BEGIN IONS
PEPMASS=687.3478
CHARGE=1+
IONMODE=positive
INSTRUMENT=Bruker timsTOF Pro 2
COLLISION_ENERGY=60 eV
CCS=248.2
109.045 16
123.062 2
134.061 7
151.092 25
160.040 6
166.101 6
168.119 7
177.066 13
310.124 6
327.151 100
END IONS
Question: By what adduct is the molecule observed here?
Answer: [2M+H]+
Question: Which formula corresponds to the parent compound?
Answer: C19H22FN3O2
Question: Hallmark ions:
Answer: 109.045 = fluorobenzyl
Question: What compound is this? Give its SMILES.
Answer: CC(C)(CNC(=O)NCc1cccc(C(N)=O)c1)c1ccc(F)cc1
